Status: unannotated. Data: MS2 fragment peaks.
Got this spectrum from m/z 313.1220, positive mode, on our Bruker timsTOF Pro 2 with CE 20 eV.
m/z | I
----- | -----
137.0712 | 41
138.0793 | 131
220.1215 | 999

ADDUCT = [M+H]+
NEUTRAL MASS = 312.1144
PRECURSOR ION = C14H21N2O4S+
FRAGMENTS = 220.1215 C12H16N2O2+; 138.0793 C7H10N2O+; 137.0712 C7H9N2O+
FORMULA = C14H20N2O4S
RDBE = 6
GROUPS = amide, methoxy, aniline nitrogen, sulfonamide, benzene ring
SMILES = CCS(=O)(=O)Nc1ccc(NC(=O)C2CC2C)cc1OC
NAME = N-(4-ethanesulfonamido-3-methoxyphenyl)-2-methylcyclopropane-1-carboxamide
